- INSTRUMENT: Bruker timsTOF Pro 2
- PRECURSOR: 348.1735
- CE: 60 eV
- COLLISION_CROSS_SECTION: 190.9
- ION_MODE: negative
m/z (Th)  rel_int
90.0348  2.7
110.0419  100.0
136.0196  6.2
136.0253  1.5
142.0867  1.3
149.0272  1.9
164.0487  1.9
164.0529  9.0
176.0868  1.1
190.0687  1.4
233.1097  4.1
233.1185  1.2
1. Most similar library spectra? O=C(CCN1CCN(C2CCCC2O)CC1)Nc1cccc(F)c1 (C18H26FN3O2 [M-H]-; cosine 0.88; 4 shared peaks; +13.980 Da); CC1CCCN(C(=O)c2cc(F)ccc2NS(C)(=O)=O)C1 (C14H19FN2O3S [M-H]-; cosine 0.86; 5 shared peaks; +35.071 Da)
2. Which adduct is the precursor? [M-H]-
3. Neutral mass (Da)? 349.1802
4. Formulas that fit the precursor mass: C13H27F4N3OS (-0.9 ppm), C18H24FN3O3 (+1.7 ppm), C18H27N3O2S (-4.6 ppm), C18H27ClF3N (+6.8 ppm); 40 CHNOPSFCl formulas within 10 ppm
5. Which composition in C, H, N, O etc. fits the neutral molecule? C18H24FN3O3
6. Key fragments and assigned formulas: 233.1097 C13H14FN2O-; 164.0529 C9H7FNO-; 110.0419 C6H5FN-
7. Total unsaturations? 8
8. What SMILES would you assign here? C1COCCN1C(=O)CN1CCC(C(=O)Nc2ccc(F)cc2)CC1
9. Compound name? N-(4-fluorophenyl)-1-[2-(morpholin-4-yl)-2-oxoethyl]piperidine-4-carboxamide
